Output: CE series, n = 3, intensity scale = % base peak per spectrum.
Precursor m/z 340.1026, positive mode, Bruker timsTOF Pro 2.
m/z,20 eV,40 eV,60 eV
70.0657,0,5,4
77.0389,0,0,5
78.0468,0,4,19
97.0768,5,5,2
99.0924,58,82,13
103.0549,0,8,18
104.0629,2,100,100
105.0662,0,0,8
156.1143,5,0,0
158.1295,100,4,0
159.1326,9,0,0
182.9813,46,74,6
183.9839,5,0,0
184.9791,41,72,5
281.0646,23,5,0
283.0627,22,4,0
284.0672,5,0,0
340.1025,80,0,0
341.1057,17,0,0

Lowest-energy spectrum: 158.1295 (C7H16N3O+) on top. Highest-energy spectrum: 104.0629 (C8H8+) on top.
Adduct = [M+H]+
Fragments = 281.0646 C13H18BrN2+; 182.9813 C8H8Br+; 158.1295 C7H16N3O+; 104.0629 C8H8+; 103.0549 C8H7+; 99.0924 C5H11N2+; 78.0468 C6H6+
Formula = C15H22BrN3O
Name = 3-{4-[1-(4-bromophenyl)ethyl]piperazin-1-yl}propanamide
Smiles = CC(c1ccc(Br)cc1)N1CCN(CCC(N)=O)CC1
